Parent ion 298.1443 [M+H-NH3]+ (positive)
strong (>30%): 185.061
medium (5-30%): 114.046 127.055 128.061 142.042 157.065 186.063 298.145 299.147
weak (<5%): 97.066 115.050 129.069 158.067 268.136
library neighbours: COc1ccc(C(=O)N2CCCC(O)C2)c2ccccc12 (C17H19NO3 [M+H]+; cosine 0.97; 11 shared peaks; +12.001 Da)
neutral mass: 314.1630
formula: C18H22N2O3
smiles: COc1ccc(C(=O)NCC2(N)CCOCC2)c2ccccc12
name: N-[(4-aminooxan-4-yl)methyl]-4-methoxynaphthalene-1-carboxamide
instrument: Bruker timsTOF Pro 2
collision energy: 20/40/60 eV combined
ccs: 169.5
